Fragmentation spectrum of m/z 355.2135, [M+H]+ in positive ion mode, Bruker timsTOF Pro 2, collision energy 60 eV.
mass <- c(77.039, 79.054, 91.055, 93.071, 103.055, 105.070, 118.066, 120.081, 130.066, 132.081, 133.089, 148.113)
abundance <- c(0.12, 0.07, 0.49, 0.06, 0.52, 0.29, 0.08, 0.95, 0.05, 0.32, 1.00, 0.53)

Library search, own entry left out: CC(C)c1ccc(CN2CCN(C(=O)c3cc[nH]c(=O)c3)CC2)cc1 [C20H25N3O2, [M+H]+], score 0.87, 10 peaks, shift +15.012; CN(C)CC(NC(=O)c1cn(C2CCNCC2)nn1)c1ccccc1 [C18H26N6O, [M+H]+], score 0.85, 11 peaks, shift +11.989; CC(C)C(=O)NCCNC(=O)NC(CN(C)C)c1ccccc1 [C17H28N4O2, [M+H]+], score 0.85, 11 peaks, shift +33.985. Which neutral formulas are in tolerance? C20H26N4O2 (+1.8 ppm), C17H30ClF3N2 (+3.6 ppm), C13H31FN6S2 (+7.5 ppm), C17H27F5N2 (-9.1 ppm); 41 CHNOPSFCl formulas within 10 ppm. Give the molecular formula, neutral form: C20H26N4O2. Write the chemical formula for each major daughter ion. 148.113 C10H14N+, 133.089 C9H11N+, 120.081 C8H10N+, 103.055 C8H7+, 91.055 C7H7+. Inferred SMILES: CN(C)CC(NC(=O)CNC(=O)NCc1ccccc1)c1ccccc1.
